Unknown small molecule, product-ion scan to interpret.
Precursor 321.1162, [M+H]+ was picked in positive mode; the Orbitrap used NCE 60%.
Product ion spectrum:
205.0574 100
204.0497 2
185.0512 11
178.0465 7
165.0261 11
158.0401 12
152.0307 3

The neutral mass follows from [M+H]+ as 321.1162 - 1.0073 = 320.1089 Da.
Tolerance 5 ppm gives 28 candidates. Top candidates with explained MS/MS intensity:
C10H20N6O2S2 0.0 ppm, 91%
C9H22ClFN4O3S +1.3 ppm, 88%
C15H14F2N4O2 +1.4 ppm, 100%
Record: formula C15H14F2N4O2; mass accuracy +1.4 ppm; RDBE 10; chosen by fragment support.
My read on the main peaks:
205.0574 C11H7F2N2+, loss of C4H8N2O2
185.0512 C11H6FN2+, loss of C4H9FN2O2
178.0465 C10H6F2N+, loss of C5H9N3O2
165.0261 C8H3F2N2+, loss of C7H12N2O2
Product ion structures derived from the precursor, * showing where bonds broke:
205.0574 *C1CC(*)N(c2c(F)cc(C#N)cc2F)C1
165.0261 *CN(*)c1c(F)cc(C#N)cc1F
Formula C15H14F2N4O2 - structure COC1CC(c2nnc(C)o2)N(c2c(F)cc(C#N)cc2F)C1.
